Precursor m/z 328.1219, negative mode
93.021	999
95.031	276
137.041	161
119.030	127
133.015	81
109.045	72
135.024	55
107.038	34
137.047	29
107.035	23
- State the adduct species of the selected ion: [M-H]-
- Formula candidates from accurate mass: C16H16FN5O2 (+1.1 ppm), C14H21FN3O3P (-3.9 ppm), C18H19NO5 (+8.7 ppm), C11H14F3N9 (-9.9 ppm); 44 CHNOPSFCl formulas within 10 ppm
- Assigned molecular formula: C16H16FN5O2
- Best-matching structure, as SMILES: c1cc(C2CN(C(=O)Cn3cnc(C#N)n3)CC(C)O2)ccc1F
- Which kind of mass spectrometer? Bruker timsTOF Pro 2
- Collision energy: 60 eV
- CCS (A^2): 180.9
